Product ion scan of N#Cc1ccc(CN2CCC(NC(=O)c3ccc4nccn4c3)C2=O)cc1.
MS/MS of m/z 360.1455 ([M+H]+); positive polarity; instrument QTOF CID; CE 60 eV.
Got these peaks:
big peaks (30-100%)	117.046 [C7H5N2+] 118.053 [C7H6N2+] 133.077 [C8H9N2+] 160.088 [C9H10N3+] 161.073 [C9H9N2O+] 171.057 [C10H7N2O+] 173.059 188.083 [C10H10N3O+]
